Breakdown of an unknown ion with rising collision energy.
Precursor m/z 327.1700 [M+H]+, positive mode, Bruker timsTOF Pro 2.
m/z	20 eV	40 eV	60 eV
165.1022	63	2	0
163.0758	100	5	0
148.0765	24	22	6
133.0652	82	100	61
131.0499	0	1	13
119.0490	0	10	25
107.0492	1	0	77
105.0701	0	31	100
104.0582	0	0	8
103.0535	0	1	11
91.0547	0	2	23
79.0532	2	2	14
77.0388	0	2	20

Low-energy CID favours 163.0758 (C10H11O2+), whereas high-energy CID favours 105.0701 (C8H9+).
Give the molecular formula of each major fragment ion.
165.1022 C9H13N2O+, 163.0758 C10H11O2+, 148.0765 C9H10NO+, 133.0652 C9H9O+, 131.0499 C9H7O+, 119.0490 C8H7O+, 107.0492 C7H7O+, 105.0701 C8H9+
Formula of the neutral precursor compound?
C19H22N2O3
Deduced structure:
CNC(=O)c1cccc(CNC2c3ccccc3OCC2CO)c1
